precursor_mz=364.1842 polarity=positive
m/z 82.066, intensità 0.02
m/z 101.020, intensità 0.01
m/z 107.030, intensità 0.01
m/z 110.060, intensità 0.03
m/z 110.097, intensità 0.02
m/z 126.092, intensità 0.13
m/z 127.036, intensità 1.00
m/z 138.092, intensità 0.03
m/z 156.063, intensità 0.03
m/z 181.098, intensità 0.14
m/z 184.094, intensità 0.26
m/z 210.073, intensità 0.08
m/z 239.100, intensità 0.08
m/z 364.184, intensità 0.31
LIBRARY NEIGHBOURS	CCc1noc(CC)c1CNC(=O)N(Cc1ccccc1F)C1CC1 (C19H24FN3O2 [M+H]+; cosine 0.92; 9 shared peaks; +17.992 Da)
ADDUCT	[M+H]+
NEUTRAL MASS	363.1758
FORMULA	C19H23F2N3O2
FRAGMENTS	239.100 C12H13F2N2O+; 210.073 C11H10F2NO+; 184.094 C10H12F2N+; 181.098 C9H13N2O2+; 156.063 C8H8F2N+; 127.036 C7H5F2+; 126.092 C7H12NO+
RDBE	9
SMILES	CCc1noc(CC)c1CNC(=O)N(Cc1c(F)cccc1F)C1CC1
NAME	1-cyclopropyl-3-[(3,5-diethyl-1,2-oxazol-4-yl)methyl]-1-[(2,6-difluorophenyl)methyl]urea
INSTRUMENT	Bruker timsTOF Pro 2
COLLISION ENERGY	stepped 20/40/60 eV
CCS	182.6
